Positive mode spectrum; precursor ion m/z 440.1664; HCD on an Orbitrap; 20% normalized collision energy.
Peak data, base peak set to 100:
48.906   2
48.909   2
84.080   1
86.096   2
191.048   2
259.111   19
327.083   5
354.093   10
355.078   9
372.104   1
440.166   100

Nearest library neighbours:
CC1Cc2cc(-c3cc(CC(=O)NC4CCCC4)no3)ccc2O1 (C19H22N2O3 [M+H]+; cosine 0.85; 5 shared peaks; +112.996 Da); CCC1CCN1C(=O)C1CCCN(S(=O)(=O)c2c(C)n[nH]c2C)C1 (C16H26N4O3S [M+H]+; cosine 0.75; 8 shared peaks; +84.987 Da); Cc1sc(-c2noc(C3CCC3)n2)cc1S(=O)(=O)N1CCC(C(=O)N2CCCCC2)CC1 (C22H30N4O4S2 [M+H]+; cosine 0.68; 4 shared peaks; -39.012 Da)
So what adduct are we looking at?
[M+H]+
Which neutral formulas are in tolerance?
C25H23F2NO4 (-0.9 ppm), C20H29N3O4S2 (-1.9 ppm), C19H32F2NO2PS2 (+2.5 ppm), C15H32F2NO7PS (-3.2 ppm), C31H21NO2 (+4.3 ppm); 96 CHNOPSFCl formulas within 5 ppm
Chemical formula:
C20H29N3O4S2
Product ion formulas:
355.078 C15H19N2O4S2+, 354.093 C15H20N3O3S2+, 259.111 C11H19N2O3S+
What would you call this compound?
N-CYCLOPENTYL-1-{[4-(PYRROLIDINE-1-CARBONYL)THIOPHEN-2-YL]SULFONYL}PIPERIDINE-4-CARBOXAMIDE
In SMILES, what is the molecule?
C1CCN(C(=O)c2csc(S(=O)(=O)N3CCC(C(=O)NC4CCCC4)CC3)c2)C1
